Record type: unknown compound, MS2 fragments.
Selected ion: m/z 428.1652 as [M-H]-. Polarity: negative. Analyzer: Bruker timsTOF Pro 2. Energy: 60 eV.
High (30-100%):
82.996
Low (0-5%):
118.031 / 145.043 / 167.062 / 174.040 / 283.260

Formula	C22H27N3O4S
Smiles	CC(C)COC(=O)N1CCCN(C(=O)c2ccccc2NC(=O)c2cccs2)CC1
